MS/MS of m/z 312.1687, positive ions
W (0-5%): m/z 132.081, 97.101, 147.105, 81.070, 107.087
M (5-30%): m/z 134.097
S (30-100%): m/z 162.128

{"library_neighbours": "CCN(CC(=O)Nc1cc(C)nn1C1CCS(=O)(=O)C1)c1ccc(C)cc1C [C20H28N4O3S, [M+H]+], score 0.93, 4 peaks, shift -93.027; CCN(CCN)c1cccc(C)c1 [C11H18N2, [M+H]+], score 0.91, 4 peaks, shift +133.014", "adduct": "[M+Na]+", "candidate_formulas": "C16H23N3O2 (+1.6 ppm), C13H24FN3O3 (-2.4 ppm), C11H24ClN7 (+4.5 ppm), C15H28ClNO2 (-4.8 ppm); 8 CHNOPSFCl formulas within 10 ppm", "formula": "C16H23N3O2", "smiles": "C(C=C)NC(=O)NC(=O)CN(CC)c1cc(C)ccc1C", "instrument": "Bruker timsTOF Pro 2", "collision_energy": "40 eV", "ccs": "183.3"}
